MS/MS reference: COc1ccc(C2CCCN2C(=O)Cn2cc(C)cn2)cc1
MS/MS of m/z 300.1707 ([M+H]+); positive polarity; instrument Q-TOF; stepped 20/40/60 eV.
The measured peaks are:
77.039/8
91.055/39
95.061/75
103.055/12
105.071/9
107.050/11
115.055/6
119.050/8
121.066/39
127.055/7
128.063/13
129.070/14
131.050/21
145.065/7
146.073/32
152.082/9
161.097/100
192.114/58
282.160/6
300.171/82
Ion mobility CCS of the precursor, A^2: 170.2
